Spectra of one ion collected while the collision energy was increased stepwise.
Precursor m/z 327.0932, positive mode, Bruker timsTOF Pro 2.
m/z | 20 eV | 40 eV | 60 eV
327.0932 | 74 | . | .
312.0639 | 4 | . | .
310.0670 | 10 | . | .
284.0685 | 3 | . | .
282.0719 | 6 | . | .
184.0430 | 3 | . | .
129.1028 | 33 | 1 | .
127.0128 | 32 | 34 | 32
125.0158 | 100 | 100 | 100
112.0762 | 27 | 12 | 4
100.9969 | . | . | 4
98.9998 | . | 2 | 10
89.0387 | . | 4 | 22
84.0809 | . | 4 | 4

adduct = [M+H]+
fragments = 310.0670 C15H17ClNO2S+; 129.1028 C6H13N2O+; 125.0158 C7H6Cl+; 112.0762 C6H10NO+; 89.0387 C7H5+
formula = C15H19ClN2O2S
smiles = NC(=O)C1CCN(C(=O)CSCc2ccc(Cl)cc2)CC1
name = 1-(2-{[(4-chlorophenyl)methyl]sulfanyl}acetyl)piperidine-4-carboxamide
